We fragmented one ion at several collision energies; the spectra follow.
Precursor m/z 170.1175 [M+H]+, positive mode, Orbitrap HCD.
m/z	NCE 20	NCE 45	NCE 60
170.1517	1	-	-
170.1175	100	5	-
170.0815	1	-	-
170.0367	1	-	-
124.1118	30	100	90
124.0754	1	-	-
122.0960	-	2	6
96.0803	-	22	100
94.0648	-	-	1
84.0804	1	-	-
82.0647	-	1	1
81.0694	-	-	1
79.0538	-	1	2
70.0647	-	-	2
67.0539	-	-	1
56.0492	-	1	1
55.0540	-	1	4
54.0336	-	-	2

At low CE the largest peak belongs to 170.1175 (C9H16NO2+); by high CE, 96.0803 (C6H10N+) is largest.
Which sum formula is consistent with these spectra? C9H15NO2. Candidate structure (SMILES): C1CCC(C(=O)O)N2CCCC12.
